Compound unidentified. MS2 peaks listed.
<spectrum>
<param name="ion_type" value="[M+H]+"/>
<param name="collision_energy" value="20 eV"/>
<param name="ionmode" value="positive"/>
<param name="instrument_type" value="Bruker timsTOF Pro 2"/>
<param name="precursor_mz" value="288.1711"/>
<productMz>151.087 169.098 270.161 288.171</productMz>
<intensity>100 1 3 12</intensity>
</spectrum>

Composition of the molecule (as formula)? C16H21N3O2
Output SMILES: c1(NC(=O)c2cc(CC(C)C)n[nH]2)ccc(OCC)cc1
